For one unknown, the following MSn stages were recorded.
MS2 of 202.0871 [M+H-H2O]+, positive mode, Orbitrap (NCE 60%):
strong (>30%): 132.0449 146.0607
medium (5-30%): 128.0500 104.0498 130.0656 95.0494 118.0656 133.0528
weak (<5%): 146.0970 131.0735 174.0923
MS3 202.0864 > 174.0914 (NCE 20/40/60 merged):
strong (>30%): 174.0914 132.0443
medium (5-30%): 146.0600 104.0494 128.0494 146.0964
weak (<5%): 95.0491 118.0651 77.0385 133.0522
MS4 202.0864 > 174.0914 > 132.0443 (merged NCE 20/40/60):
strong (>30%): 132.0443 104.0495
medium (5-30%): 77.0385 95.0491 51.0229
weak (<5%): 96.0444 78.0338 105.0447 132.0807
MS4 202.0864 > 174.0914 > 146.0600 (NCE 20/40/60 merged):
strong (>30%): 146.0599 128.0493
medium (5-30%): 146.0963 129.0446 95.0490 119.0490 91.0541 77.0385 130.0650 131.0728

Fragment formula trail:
C12H12NO2+ -(CO)-> C11H12NO+ -(C3H6)-> C8H6NO+
C12H12NO2+ -(CO)-> C11H12NO+ -(C2H4)-> C9H8NO+
Formula: C12H13NO3
Smiles: O=C(O)CCC1Cc2ccccc2NC1=O
